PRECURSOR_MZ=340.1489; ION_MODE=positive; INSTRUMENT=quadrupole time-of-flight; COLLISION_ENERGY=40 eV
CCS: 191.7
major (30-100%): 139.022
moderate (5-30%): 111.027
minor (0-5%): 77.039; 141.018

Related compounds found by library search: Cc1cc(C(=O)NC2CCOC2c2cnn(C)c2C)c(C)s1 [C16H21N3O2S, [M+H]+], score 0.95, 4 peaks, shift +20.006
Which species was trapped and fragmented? [M+H]+
What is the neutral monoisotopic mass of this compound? 339.1405
What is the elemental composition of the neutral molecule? C19H21N3OS
Annotate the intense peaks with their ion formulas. 139.022 C7H7OS+, 111.027 C6H7S+
Identify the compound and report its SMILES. Cc1cc(C(=O)N2CCN(Cc3ccc(C#N)cc3)CC2)c(C)s1
So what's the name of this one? 4-{[4-(2,5-dimethylthiophene-3-carbonyl)piperazin-1-yl]methyl}benzonitrile
